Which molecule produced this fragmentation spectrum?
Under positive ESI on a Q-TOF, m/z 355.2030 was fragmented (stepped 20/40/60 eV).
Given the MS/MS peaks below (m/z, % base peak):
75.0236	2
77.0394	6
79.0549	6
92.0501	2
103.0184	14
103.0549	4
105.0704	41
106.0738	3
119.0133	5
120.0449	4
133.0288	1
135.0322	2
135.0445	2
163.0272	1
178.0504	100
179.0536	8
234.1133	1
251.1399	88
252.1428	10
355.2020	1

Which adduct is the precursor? [M+H]+
Exact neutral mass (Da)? 354.1943
Formula, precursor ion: C21H27N2O3+
Based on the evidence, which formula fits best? C21H26N2O3
How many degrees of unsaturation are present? 10
Does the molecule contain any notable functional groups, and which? amide; methoxy; benzene ring
Any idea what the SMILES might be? CCCCN(C(=O)c1cc(C(N)=O)ccc1OC)C(C)c1ccccc1
